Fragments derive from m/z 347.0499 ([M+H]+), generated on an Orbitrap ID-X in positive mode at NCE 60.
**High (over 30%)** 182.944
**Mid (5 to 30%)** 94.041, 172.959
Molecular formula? C15H15BrN4O
What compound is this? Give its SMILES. O=C(c1ccccc1Br)N1CCN(c2ncccn2)CC1
What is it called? 2-[4-(2-bromobenzoyl)-1-piperazinyl]pyrimidine
